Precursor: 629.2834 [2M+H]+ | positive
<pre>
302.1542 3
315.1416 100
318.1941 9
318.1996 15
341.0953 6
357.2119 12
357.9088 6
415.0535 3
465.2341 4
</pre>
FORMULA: C16H18N4O3
INSTRUMENT: Bruker timsTOF Pro 2
COLLISION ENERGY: stepped 20/40/60 eV
CCS: 244.6
